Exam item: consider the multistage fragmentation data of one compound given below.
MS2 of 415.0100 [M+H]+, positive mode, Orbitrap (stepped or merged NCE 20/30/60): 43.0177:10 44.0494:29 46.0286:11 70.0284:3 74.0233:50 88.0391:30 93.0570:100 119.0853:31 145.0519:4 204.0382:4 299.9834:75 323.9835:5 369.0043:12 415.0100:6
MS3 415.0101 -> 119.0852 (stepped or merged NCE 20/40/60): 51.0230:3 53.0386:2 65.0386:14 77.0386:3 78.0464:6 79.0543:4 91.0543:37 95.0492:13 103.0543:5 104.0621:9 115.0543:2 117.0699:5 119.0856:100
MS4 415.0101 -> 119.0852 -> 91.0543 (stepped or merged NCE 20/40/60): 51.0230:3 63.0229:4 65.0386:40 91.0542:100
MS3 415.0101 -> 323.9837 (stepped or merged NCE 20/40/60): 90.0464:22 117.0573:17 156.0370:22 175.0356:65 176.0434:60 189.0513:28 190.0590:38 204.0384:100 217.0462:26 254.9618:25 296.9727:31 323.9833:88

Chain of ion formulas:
C16H14BrF2N2O4+ -(C2H5NO3)-> C14H9BrF2NO+
Which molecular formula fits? C16H13BrF2N2O4
What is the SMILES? NC(CC(=O)Nc1ccc(Oc2cc(F)c(F)cc2Br)cc1)C(=O)O
